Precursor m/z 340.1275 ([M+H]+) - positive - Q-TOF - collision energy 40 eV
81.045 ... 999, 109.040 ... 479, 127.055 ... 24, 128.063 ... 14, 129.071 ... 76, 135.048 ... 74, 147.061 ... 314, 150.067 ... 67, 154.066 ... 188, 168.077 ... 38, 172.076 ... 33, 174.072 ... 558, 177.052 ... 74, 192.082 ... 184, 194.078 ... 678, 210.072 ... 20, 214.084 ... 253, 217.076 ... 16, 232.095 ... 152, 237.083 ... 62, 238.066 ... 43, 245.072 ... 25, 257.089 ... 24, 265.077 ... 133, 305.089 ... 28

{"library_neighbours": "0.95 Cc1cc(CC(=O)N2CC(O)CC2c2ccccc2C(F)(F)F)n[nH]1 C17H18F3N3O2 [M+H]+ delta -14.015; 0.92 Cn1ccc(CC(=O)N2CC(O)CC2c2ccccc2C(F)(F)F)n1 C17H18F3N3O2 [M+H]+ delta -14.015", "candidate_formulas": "C16H16F3N3O2 (+2.2 ppm), C21H19ClFN (+3.6 ppm), C12H22ClF4NO3 (-6.5 ppm); 64 CHNOPSFCl formulas within 10 ppm", "formula": "C16H16F3N3O2", "precursor_ion": "C16H17F3N3O2+", "fragments": "232.095 C11H13F3NO+; 214.084 C11H11F3N+; 192.082 C11H11FNO+; 168.077 C7H10N3O2+; 81.045 C4H5N2+", "rdbe": "9", "groups": "amide; alcohol; benzene ring; pyrrolidine; pyrazole; trifluoromethyl", "smiles": "O=C(Cc1ccn[nH]1)N1CC(O)CC1c1ccccc1C(F)(F)F"}
